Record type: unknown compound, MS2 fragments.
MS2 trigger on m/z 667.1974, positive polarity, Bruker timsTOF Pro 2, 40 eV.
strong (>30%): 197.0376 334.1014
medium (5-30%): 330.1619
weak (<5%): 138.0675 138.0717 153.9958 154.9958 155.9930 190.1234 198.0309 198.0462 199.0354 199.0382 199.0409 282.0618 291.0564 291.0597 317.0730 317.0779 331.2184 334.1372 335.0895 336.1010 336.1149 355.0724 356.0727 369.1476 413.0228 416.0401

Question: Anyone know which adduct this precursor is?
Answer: [2M+H]+
Question: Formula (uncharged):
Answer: C16H16FN3O2S
Question: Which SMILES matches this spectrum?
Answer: s1c(C(N)=O)ccc1C(=O)N1CCNCC1c1cccc(F)c1
